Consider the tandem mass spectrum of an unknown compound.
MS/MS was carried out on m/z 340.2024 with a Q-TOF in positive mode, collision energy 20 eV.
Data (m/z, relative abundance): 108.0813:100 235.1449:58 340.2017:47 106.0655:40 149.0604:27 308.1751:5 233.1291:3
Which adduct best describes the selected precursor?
[M+H]+
Molecular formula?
C20H25N3O2
Functional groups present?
amide; methoxy; tertiary amine; benzene ring; pyridine; piperazine
Give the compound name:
1-[3-(methoxymethyl)benzoyl]-4-[1-(pyridin-3-yl)ethyl]piperazine
Annotation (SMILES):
c1(C(C)N2CCN(C(=O)c3cccc(COC)c3)CC2)cccnc1
